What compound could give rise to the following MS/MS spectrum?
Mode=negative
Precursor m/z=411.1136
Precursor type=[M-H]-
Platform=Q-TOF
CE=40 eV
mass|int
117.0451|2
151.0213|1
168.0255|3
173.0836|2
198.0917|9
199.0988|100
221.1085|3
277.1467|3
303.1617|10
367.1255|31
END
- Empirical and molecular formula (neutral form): C20H20N4O4S
- Structure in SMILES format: Cc1cc(C(=O)O)cc(S(=O)(=O)Nc2cccc(-c3nnc4n3CCC4)c2)c1C
